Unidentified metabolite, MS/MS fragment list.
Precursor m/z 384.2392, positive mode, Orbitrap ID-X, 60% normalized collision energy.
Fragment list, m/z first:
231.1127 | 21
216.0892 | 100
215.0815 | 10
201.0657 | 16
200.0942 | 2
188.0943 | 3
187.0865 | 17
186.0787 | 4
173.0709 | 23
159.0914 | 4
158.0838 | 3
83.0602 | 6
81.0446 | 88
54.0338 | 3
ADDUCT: [M+H]+
FORMULA: C21H29N5O2
SMILES: COc1cc(OC)cc(C(NCc2cnn(C(C)(C)C)c2)c2nccn2C)c1
